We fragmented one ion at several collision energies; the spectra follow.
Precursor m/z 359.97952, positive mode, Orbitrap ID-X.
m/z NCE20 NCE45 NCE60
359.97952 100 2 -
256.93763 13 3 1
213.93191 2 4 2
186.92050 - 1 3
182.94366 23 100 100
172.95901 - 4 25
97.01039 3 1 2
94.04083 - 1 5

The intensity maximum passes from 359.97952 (C15H11BrN3OS+) at low energy to 182.94366 (C7H4BrO+) at high energy.
Q: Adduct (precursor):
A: [M+H]+
Q: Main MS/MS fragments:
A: 182.94366 C7H4BrO+
Q: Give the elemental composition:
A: C15H10BrN3OS
Q: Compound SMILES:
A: c1cccc(-c2nsc(NC(=O)c3cccc(Br)c3)n2)c1
